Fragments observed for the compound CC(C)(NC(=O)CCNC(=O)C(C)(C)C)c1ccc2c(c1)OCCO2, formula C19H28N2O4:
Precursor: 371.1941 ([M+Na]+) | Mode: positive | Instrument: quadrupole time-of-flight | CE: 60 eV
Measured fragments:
> 30 %: 149.060 177.092
5–30 %: 105.069 136.052 137.059
≤ 5 %: 68.050 77.039 94.042 103.055 105.034 121.065 133.065
Ion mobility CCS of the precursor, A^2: 184.6
